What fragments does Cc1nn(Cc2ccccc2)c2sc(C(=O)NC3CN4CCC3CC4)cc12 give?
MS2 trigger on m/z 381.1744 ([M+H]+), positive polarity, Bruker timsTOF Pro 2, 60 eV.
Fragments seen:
strong (30-100%) | 91.055	255.060
medium (5-30%) | 82.067	110.097
weak (0-5%) | 79.055	81.071	95.074	254.076
CCS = 205.1
